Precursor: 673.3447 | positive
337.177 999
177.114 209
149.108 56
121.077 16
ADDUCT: [2M+H]+
NEUTRAL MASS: 336.1699
FORMULA: C18H20N6O
FRAGMENTS: 337.177 C18H21N6O+; 177.114 C9H13N4+
SMILES: Cc1cccc(-c2noc(CN3CCn4c(nnc4C4CC4)C3)n2)c1
INSTRUMENT: Bruker timsTOF Pro 2
COLLISION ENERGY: stepped 20/40/60 eV
CCS: 248.2
